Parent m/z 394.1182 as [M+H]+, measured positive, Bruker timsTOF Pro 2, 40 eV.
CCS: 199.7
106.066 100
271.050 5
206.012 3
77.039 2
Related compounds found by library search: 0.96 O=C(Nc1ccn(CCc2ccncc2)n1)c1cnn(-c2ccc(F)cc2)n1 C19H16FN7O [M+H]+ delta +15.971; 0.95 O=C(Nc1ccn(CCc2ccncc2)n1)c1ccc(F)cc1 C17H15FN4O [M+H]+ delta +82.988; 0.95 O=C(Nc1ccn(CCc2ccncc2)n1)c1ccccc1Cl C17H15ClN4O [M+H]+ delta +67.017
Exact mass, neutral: 393.1105
So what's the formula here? C19H16ClN7O
Report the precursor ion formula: C19H17ClN7O+
Fragment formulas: 271.050 C12H8ClN6+, 106.066 C7H8N+
Unsaturation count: 15
Moieties: amide, benzene ring, pyridine, pyrazole, aryl chloride
Resolved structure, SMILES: O=C(Nc1ccn(CCc2ccncc2)n1)c1cnn(-c2cccc(Cl)c2)n1
